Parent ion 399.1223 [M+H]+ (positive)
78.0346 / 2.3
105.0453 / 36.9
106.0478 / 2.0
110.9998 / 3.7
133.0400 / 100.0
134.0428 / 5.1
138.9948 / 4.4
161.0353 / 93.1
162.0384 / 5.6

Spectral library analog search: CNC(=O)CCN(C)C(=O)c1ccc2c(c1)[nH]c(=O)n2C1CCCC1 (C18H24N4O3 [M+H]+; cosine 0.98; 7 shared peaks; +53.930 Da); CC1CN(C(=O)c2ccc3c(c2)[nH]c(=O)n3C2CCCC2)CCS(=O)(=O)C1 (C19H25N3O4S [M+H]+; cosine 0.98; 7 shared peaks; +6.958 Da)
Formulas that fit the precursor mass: C20H19ClN4O3 (+1.1 ppm), C18H18N6O3S (-2.7 ppm), C11H20F2N8O2S2 (+7.9 ppm); 186 CHNOPSFCl formulas within 10 ppm
Elemental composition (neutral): C20H19ClN4O3
Candidate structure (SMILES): O=C(c1ccc(Cl)cc1)N1CCCN(C(=O)c2ccc3[nH]c(=O)[nH]c3c2)CC1
MS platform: Bruker timsTOF Pro 2
Energy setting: 60 eV
Collision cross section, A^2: 195.7
